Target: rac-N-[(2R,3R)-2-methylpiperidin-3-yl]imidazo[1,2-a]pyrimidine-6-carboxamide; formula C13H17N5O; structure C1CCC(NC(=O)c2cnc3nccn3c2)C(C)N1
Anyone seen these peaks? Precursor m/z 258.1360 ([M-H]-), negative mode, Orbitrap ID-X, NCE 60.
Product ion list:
{"mz": [41.9983,91.0303,92.0255,118.0413], "intensity": [0.02,0.09,0.96,1.00]}
